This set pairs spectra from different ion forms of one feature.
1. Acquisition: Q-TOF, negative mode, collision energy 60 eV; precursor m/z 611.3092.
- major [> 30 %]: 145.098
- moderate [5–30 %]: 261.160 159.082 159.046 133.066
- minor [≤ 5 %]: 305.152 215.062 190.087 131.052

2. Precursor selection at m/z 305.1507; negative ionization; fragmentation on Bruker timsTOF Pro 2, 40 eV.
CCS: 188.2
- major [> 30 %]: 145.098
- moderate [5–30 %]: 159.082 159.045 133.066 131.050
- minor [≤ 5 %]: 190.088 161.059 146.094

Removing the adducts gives 306.1582 from 611.3092 as [2M-H]-, 306.1580 from 305.1507 as [M-H]-.
formula	C16H22N2O4
fragments	from the [2M-H]- precursor, 261.160 C15H21N2O2-; 159.046 C10H7O2-; 145.098 C6H13N2O2-; 133.066 C9H9O-
smiles	CN(C)CCN(CC(=O)O)C(=O)C1CCOc2ccccc21
